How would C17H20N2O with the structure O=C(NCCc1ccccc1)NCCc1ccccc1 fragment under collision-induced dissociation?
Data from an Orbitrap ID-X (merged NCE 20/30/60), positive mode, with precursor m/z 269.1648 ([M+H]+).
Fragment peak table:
BEGIN PEAKS
79.054/0.09;
95.049/0.02;
103.054/0.06;
105.069/1.00;
122.096/0.22;
269.165/0.12
END PEAKS
